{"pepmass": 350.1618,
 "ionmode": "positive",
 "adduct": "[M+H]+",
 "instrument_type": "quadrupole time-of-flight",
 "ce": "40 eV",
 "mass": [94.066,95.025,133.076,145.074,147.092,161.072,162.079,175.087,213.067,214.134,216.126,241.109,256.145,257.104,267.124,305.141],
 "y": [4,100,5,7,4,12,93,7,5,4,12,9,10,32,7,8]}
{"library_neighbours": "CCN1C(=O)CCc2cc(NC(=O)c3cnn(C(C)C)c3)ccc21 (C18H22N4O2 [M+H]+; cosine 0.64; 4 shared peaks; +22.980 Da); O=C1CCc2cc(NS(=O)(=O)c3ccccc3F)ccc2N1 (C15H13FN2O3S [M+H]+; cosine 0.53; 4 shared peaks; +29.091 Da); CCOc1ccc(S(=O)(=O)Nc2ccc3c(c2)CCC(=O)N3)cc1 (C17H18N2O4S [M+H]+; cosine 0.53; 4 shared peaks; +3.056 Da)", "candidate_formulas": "C19H19N5O2 (+1.9 ppm), C16H25F2NO3S (+6.3 ppm), C14H27F4NS2 (+6.9 ppm), C12H24FN7S2 (+7.6 ppm), C8H25ClFN9OS (-8.6 ppm); 55 CHNOPSFCl formulas within 10 ppm", "formula": "C19H19N5O2", "fragments": "257.104 C13H13N4O2+, 256.145 C15H18N3O+, 241.109 C13H13N4O+, 161.072 C9H9N2O+, 95.025 C4H3N2O+", "groups": "amide; lactam; nitrile; benzene ring; pyrazole", "smiles": "N#CCC1(CN2C(=O)CCc3cc(NC(=O)c4cn[nH]c4)ccc32)CC1"}
